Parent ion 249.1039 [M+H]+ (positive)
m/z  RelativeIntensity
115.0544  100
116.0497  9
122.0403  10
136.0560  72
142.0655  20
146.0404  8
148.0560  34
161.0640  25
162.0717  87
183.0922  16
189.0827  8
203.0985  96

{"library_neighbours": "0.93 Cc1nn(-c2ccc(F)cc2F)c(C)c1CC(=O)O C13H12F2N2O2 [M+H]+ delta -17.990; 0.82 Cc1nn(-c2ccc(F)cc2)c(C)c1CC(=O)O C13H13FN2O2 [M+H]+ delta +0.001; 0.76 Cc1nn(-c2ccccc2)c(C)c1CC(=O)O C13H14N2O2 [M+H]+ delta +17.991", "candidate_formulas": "C15H17ClO (-0.7 ppm), C8H16F4N2S (-1.6 ppm), C13H13FN2O2 (+2.1 ppm); 9 CHNOPSFCl formulas within 5 ppm", "formula": "C13H13FN2O2", "neutral_losses": "CH2O2 (formic acid (or H2O + CO)) to 203.0985; C2H4O2 (acetic acid) to 189.0827", "rdbe": "8", "smiles": "n1(-c2ccccc2F)nc(C)c(CC(=O)O)c1C", "instrument": "Orbitrap ID-X", "collision_energy": "60% (normalized)"}
